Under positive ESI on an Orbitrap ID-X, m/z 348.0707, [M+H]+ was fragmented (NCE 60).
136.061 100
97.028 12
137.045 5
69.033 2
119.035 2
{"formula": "C10H14N5O7P", "class": "Nucleosides, nucleotides, and analogues > Purine nucleotides > Purine ribonucleotides", "np_class": "Carbohydrates > Nucleosides", "smiles": "O(CC1OC(n2cnc3c(N)ncnc32)C(O)C1O)P(=O)(O)O", "name": "5'-adenylic acid"}
